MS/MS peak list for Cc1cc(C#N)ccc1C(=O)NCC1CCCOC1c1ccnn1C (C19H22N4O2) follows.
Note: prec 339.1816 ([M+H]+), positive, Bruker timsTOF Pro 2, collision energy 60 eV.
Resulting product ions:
{"msms": [[116.050, 100, "C8H6N+"], [144.045, 44, "C9H6NO+"], [89.039, 32, "C7H5+"], [95.061, 27, "C5H7N2+"], [121.077, 16, "C7H9N2+"], [94.065, 14, "C6H8N+"], [122.085, 13, "C7H10N2+"], [167.118, 12, "C9H15N2O+"], [107.066, 11], [133.077, 9, "C8H9N2+"], [106.066, 9, "C7H8N+"], [119.061, 9, "C7H7N2+"], [77.038, 7, "C6H5+"], [80.049, 6, "C5H6N+"], [93.058, 6, "C6H7N+"], [135.092, 5, "C8H11N2+"], [108.082, 5, "C7H10N+"], [79.054, 5, "C6H7+"], [83.061, 5, "C4H7N2+"], [91.054, 4, "C7H7+"]]}
Ion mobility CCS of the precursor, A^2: 188.7
